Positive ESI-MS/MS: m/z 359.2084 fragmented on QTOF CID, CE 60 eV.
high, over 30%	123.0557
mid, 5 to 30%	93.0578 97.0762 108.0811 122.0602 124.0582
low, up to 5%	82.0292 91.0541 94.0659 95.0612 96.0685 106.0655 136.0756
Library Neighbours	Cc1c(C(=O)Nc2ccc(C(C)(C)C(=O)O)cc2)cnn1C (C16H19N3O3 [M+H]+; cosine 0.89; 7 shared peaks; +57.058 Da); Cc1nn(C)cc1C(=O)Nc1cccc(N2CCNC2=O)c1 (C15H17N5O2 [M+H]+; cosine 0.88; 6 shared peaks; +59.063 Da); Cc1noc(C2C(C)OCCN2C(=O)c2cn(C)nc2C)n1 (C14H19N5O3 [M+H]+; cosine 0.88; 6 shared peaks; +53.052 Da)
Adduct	[M+H]+
Formula	C19H26N4O3
Fragments	123.0557 C6H7N2O+, 108.0811 C7H10N+, 93.0578 C6H7N+
Groups	amide; benzene ring; pyrazole
Smiles	Cc1cc(OCC(N)=O)ccc1NC(=O)c1c(C)nn(C(C)(C)C)c1C
